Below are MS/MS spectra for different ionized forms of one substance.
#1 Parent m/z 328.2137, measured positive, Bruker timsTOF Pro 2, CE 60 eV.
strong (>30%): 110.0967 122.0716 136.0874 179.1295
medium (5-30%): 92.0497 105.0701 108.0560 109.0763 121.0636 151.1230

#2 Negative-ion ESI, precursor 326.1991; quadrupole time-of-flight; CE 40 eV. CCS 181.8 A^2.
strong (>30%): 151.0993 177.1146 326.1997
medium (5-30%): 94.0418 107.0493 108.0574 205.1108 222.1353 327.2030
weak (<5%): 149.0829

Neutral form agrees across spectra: 327.2064 from 328.2137 as [M+H]+, 327.2064 from 326.1991 as [M-H]-.
{"formula": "C18H25N5O", "fragments": "from the [M+H]+ precursor, 179.1295 C9H15N4+, 136.0874 C7H10N3+, 122.0716 C6H8N3+, 110.0967 C7H12N+, 108.0560 C5H6N3+", "smiles": "N1(C(C)C(=O)NCc2ccc(C)cc2)CCC(c2nnc[nH]2)CC1"}
